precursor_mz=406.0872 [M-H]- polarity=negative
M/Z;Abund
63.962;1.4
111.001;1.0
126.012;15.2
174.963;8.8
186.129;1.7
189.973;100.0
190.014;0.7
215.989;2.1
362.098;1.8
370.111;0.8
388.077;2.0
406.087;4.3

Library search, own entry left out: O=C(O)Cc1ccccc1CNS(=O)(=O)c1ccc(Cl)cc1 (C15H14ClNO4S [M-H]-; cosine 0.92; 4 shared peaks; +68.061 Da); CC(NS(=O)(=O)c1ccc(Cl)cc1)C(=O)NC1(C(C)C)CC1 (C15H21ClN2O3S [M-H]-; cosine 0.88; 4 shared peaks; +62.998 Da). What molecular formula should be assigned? C20H22ClNO4S. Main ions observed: 189.973 C6H5ClNO2S-, 174.963 C6H4ClO2S-. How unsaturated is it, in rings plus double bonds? 10. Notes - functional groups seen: carboxylic acid; sulfonamide; benzene ring; aryl chloride. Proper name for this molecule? terutroban. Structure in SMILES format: Cc1ccc2c(c1CCC(=O)O)CCC(NS(=O)(=O)c1ccc(Cl)cc1)C2. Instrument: Orbitrap ID-X. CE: NCE 45%.
